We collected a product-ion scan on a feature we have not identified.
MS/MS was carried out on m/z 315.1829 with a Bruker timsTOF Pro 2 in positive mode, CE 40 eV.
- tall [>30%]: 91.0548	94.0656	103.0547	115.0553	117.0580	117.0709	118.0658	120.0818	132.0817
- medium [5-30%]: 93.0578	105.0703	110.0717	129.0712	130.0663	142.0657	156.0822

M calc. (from [M+H]+): 315.1829 - 1.0073 = 314.1756 Da
Accurate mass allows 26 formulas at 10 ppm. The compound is C17H22N4O2 (+4.3 ppm, 9 rings plus double bonds).
Top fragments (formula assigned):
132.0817 C9H10N+, loss of C8H13N3O2
130.0663 C9H8N+, loss of C8H15N3O2
120.0818 C8H10N+, loss of C9H13N3O2
118.0658 C8H8N+, loss of C9H15N3O2
117.0709 C9H9+, loss of C8H14N4O2
117.0580 C8H7N+, loss of C9H16N3O2
115.0553 C9H7+, loss of C8H16N4O2
103.0547 C8H7+, loss of C9H16N4O2
91.0548 C7H7+, loss of C10H16N4O2; benzyl/tropylium
Candidate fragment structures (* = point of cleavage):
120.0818 *NCC(*)c1ccccc1
118.0658 *NCC(*)c1ccccc1
117.0580 *NCC(*)c1ccccc1
103.0547 *CC(*)c1ccccc1
The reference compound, CCOC(CNC(=O)Cn1cc(C2CC2)nn1)c1ccccc1, has the formula C17H22N4O2.
